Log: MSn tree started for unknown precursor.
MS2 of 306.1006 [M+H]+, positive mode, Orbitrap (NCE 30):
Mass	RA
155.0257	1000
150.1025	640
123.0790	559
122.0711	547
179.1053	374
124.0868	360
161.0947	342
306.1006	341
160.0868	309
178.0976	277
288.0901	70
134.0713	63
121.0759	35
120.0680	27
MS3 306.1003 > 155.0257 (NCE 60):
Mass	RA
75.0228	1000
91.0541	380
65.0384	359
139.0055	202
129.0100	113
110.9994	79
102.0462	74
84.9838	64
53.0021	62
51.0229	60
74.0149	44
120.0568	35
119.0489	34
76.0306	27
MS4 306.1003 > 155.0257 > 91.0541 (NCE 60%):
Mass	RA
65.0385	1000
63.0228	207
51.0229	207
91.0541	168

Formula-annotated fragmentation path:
C15H17ClN3O2+ -(C7H9N3O)-> C8H8ClO+ -(CHClO)-> C7H7+
{"formula": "C15H16ClN3O2", "smiles": "Cc1cc(CNC(=O)C(C)Oc2cccc(Cl)c2)ncn1"}
